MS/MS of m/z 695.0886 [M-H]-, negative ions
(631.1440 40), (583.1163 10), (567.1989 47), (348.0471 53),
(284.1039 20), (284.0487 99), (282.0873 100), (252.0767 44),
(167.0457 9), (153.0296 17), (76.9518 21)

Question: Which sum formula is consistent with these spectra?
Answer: C30H28N6O6S4
Question: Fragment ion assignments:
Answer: 631.1440 C30H27N6O6S2-, 567.1989 C30H27N6O6-, 76.9518 CHS2-
Question: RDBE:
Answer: 20
Question: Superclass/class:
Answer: Organoheterocyclic compounds / Indoles and derivatives
Question: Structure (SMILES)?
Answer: CN1C(=O)C23CC4(C56CC78SSC(CO)(C(=O)N7C5Nc5ccccc56)N(C)C8=O)c5ccccc5NC4N2C(=O)C1(CO)SS3
Question: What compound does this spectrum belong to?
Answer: Chaetocin
Question: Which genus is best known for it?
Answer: Chaetomium
Question: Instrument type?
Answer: Orbitrap ID-X
Question: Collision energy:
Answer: 15% (normalized)
